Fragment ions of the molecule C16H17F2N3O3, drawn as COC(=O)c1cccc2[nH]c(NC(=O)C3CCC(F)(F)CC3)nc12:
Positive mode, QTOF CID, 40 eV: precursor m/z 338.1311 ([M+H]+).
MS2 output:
strong (>30%): 160.051
medium (5-30%): 99.061 [C6H8F+] 286.099 306.106 [C15H14F2N3O2+]
weak (<5%): 105.045 119.067 [C6H9F2+] 132.056
Collision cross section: 181.6
